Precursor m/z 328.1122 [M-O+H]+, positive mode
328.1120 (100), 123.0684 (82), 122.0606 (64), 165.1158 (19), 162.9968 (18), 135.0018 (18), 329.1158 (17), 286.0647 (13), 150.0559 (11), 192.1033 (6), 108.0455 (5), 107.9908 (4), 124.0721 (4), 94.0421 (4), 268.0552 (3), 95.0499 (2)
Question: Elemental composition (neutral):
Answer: C16H22ClNO3S
Question: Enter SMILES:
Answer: CC1CC(C)CN(C(=O)C(C)S(=O)(=O)c2ccccc2Cl)C1
Question: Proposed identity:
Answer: 2-(2-chlorobenzenesulfonyl)-1-(3,5-dimethylpiperidin-1-yl)propan-1-one
Question: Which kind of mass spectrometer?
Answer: Bruker timsTOF Pro 2
Question: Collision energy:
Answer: stepped 20/40/60 eV
